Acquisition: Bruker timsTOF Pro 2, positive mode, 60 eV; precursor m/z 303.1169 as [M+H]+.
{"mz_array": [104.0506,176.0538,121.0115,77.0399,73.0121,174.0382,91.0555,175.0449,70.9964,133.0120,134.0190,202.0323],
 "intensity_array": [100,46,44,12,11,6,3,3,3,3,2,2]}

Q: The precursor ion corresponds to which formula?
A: C16H19N2O2S+
Q: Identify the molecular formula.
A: C16H18N2O2S
Q: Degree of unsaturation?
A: 9
Q: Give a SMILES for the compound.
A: Cc1nc(-c2ccccc2)sc1C(=O)NCC1CCOC1
